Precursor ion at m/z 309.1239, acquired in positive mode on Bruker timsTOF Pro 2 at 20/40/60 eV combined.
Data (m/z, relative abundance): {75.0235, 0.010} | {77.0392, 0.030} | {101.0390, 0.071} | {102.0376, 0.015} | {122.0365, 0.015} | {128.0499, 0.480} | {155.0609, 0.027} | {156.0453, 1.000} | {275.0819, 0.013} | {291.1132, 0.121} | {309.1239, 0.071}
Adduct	[M+H]+
Formula	C18H16N2O3
Smiles	COc1ccc(NC(=O)c2cccc3cccnc23)cc1OC
